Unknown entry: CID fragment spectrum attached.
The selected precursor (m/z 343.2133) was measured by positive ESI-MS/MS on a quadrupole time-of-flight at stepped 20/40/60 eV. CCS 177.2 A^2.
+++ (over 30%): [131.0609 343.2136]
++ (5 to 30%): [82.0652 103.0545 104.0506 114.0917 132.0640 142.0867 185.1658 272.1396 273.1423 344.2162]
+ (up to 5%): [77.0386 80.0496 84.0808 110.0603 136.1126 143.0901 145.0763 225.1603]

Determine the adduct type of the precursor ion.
[M+H]+
Neutral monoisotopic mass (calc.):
342.2056
Which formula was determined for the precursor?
C19H27N4O2+
Major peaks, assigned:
272.1396 C15H18N3O2+; 142.0867 C7H12NO2+; 131.0609 C8H7N2+; 114.0917 C6H12NO+; 82.0652 C5H8N+
Assignment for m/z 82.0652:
C5H8N+
Neutral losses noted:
C4H9N (pyrrolidine) to 272.1396
Diagnostic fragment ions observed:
77.0386 = phenyl
Neutral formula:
C19H26N4O2
Degrees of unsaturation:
9
Which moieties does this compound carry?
amide; methoxy; tertiary amine; benzene ring; pyrrolidine; pyrazole
Give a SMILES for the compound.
C1C(OC)CN(C(=O)Cn2ncc3ccccc32)C1CN1CCCC1
